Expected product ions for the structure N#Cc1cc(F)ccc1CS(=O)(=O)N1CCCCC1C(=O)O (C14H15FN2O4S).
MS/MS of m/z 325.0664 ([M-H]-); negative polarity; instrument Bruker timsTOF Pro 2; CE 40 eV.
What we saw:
120.0246	0.09 "C7H3FN-"
128.0721	0.52 "C6H10NO2-"
134.0412	1.00 "C8H5FN-"
245.1107	0.18
CCS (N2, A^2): 167.9
